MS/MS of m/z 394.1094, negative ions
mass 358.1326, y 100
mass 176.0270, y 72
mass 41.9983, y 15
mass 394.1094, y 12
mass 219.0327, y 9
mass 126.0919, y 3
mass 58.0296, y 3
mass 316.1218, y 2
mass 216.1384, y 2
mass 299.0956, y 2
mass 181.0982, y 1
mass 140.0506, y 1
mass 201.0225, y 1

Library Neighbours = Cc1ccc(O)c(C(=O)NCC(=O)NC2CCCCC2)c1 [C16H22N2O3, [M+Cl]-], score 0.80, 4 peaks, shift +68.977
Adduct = [M+Cl]-
Formula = C19H22ClN3O2
Smiles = CC(=O)NC1CCC(NC(=O)c2cc(-c3ccc(Cl)cc3)c[nH]2)CC1
Instrument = Orbitrap ID-X, MSn scans merged into one pseudo-MS2
Collision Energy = merged NCE 15/20/40/60
